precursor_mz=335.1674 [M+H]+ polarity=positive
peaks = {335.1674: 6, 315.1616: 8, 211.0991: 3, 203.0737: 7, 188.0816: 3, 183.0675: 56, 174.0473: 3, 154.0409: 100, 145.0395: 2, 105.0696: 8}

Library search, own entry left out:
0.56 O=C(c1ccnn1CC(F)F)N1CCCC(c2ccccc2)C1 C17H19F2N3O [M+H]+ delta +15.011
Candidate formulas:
C17H20F2N4O (-1.2 ppm), C20H19FN4 (+2.2 ppm), C13H27N4O2PS (+2.7 ppm), C12H23FN6O2S (+4.2 ppm); 20 CHNOPSFCl formulas within 5 ppm
What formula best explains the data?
C17H20F2N4O
Peak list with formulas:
315.1616 C17H20FN4O+, 203.0737 C7H9F2N4O+, 188.0816 C10H10N3O+, 183.0675 C7H8FN4O+, 154.0409 C6H5FN3O+
Proposed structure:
Cn1ncc(NC(=O)N2CC(C)(C)C2c2ccccc2)c1C(F)F
MS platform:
Orbitrap ID-X
Energy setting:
stepped or merged NCE 15/20/60
